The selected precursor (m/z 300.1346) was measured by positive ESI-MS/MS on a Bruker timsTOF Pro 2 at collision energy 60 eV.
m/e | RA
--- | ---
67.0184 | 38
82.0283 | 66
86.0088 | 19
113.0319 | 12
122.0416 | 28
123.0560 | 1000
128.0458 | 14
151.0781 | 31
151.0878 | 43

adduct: [M+H-H2O]+
neutral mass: 317.1376
candidate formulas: C16H19N3O4 (+1.0 ppm), C14H21F2N3OS (+1.7 ppm), C16H22ClF2NO (+6.6 ppm), C8H24ClN7O2S (-6.9 ppm), C9H24N3O7P (+8.5 ppm); 41 CHNOPSFCl formulas within 10 ppm
formula: C16H19N3O4
smiles: CCn1nc(C)c(C(=O)Nc2ccc(C(=O)O)c(OC)c2)c1C
